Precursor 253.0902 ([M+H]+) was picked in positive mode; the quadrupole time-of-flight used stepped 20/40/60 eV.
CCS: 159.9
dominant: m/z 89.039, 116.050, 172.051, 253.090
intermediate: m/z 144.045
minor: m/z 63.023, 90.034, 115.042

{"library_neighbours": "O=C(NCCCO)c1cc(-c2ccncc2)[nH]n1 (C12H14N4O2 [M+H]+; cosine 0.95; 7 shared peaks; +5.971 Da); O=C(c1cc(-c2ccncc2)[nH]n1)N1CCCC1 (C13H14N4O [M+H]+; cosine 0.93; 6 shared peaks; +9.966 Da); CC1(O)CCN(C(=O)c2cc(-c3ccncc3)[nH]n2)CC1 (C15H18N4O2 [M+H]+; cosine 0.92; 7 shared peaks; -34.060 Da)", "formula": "C11H10F2N4O", "fragments": "172.051 C9H6N3O+", "groups": "amide; pyridine; pyrazole", "smiles": "O=C(NCC(F)F)c1cc(-c2ccncc2)[nH]n1", "name": "N-(2,2-difluoroethyl)-5-(pyridin-4-yl)-1H-pyrazole-3-carboxamide"}
